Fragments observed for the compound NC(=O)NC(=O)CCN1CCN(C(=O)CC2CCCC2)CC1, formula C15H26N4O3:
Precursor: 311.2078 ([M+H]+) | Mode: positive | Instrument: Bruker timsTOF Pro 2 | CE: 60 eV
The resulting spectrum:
ms2 = [
    (70.0656, 301, "C4H8N+"),
    (83.0860, 279, "C6H11+"),
    (84.0684, 121, "C4H8N2+"),
    (87.0921, 28, "C4H11N2+"),
    (99.0920, 999, "C5H11N2+")
]
